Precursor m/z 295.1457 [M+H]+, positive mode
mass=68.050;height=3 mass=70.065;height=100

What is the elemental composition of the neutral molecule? C15H19FN2O3. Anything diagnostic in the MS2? 70.065 = pyrrolinium (proline/pyrrolidine immonium). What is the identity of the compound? 1-acetyl-N-[2-(3-fluorophenoxy)ethyl]pyrrolidine-2-carboxamide. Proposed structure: C(COc1cccc(F)c1)NC(=O)C1CCCN1C(C)=O. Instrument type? Bruker timsTOF Pro 2. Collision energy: 60 eV. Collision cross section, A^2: 164.4.
